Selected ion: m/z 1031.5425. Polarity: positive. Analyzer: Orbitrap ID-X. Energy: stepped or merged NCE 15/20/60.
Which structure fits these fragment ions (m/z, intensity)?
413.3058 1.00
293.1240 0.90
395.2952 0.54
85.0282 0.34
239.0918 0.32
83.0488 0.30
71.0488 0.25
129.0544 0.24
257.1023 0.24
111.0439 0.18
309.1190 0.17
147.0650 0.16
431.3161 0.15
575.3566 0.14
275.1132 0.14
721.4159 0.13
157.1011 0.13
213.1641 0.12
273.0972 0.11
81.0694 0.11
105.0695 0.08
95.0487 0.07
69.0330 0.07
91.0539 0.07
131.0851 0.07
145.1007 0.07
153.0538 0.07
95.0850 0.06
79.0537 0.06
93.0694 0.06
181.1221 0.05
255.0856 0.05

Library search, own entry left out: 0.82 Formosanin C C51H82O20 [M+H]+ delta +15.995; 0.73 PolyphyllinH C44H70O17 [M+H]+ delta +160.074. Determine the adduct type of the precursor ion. [M+H-H2O]+. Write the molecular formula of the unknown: C51H84O22. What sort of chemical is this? Lipids and lipid-like molecules > Steroids and steroid derivatives. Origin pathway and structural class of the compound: Terpenoids; Steroids. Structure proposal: COC1(CCC(C)COC2OC(CO)C(O)C(O)C2O)OC2CC3C4CC=C5CC(OC6OC(CO)C(OC7OC(CO)C(O)C7O)C(OC7OC(C)C(O)C(O)C7O)C6O)CCC5(C)C4CCC3(C)C2C1C.
